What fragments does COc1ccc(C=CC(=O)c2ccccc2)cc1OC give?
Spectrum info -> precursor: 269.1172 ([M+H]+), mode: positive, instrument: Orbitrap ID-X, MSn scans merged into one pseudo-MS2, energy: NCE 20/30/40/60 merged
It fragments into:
269.117	999	C17H17O3+
105.033	644	C7H5O+
51.023	598
191.070	594	C11H11O3+
77.038	537	C6H5+
131.049	374	C9H7O+
95.049	315	C6H7O+
103.054	247	C8H7+
91.054	192	C7H7+
163.075	170	C10H11O2+
148.052	136	C9H8O2+
132.057	96	C9H8O+
